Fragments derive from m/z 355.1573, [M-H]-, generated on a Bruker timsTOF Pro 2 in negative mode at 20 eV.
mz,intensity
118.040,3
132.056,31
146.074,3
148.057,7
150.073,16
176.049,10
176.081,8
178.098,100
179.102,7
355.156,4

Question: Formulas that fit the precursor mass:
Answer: C19H21FN4O2 (-0.8 ppm), C22H20N4O (+2.4 ppm), C12H21FN10S (-2.7 ppm), C13H23F3N4O4 (-7.2 ppm); 58 CHNOPSFCl formulas within 10 ppm
Question: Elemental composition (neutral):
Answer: C19H21FN4O2
Question: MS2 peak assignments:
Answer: 178.098 C9H12N3O-, 150.073 C9H9FN-, 132.056 C7H6N3-
Question: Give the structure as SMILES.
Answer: O=C(Nc1cccnc1N1CCOCC1)NC1CC1c1cccc(F)c1
